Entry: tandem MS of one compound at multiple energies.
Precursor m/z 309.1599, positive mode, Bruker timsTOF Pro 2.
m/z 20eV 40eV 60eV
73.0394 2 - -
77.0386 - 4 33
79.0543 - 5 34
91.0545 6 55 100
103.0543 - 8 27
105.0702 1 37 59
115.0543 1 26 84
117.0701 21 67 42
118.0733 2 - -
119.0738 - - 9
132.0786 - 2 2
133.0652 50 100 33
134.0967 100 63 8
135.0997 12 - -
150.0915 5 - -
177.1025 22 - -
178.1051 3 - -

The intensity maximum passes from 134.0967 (C9H12N+) at low energy to 91.0545 (C7H7+) at high energy.
Question: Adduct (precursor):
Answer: [M+H]+
Question: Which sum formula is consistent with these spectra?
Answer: C19H20N2O2
Question: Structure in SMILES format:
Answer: O=C(NC1CC1c1ccccc1)NC1c2ccccc2CC1O
